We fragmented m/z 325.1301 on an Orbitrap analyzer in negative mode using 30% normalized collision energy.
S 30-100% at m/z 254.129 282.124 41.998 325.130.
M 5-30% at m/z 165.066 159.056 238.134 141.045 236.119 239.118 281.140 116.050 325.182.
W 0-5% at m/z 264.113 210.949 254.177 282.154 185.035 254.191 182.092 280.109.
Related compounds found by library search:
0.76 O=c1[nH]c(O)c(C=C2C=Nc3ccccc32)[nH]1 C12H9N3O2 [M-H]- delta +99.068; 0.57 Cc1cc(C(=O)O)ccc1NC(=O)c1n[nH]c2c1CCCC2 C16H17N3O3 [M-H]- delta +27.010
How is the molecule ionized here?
[M-H]-
Possible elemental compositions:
C13H23FO8 (-1.0 ppm), C12H19ClN8O (+1.0 ppm), C17H18N4O3 (-1.6 ppm); 24 CHNOPSFCl formulas within 5 ppm
Chemical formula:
C17H18N4O3
Looking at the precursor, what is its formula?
C17H17N4O3-
Fragment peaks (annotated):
282.124 C16H16N3O2-, 254.129 C15H16N3O-, 238.134 C15H16N3-, 236.119 C15H14N3-, 165.066 C8H9N2O2-, 159.056 C9H7N2O-, 141.045 C9H5N2-, 41.998 CNO-
Loss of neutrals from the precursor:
CHNO (isocyanic acid) to 282.124
Are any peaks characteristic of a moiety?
41.998 = cyanate
Connectivity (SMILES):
O=C1NC(=O)C2(CCCCC2NC(=O)c2cc3ccccc3[nH]2)N1
